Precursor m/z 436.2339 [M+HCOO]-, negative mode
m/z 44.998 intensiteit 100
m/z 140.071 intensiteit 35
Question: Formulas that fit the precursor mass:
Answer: C20H35F2NO2S (+0.1 ppm), C22H33NO5 (-0.4 ppm), C12H31F2N7O5 (+0.6 ppm), C23H37NS2 (-2.7 ppm), C15H31ClFN9 (-4.6 ppm); 16 CHNOPSFCl formulas within 5 ppm
Question: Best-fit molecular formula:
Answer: C22H33NO5
Question: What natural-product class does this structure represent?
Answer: Terpenoids > Sesquiterpenoids
Question: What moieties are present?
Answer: ester, lactone, amide
Question: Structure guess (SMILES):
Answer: CC(=O)NC(C(=O)OC1CCC(C)(C)C2CCC3=C(COC3=O)C12C)C(C)C
Question: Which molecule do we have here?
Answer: Purpuride
Question: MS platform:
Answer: Orbitrap ID-X
Question: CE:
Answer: NCE 20%
